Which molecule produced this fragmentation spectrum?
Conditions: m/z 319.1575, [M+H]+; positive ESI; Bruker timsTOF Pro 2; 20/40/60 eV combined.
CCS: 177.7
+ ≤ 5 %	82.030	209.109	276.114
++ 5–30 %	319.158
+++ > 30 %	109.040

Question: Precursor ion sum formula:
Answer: C16H20FN4O2+
Question: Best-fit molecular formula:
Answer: C16H19FN4O2
Question: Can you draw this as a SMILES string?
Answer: COc1ccc(F)c(N2CCN(C(=O)c3cnn(C)c3)CC2)c1
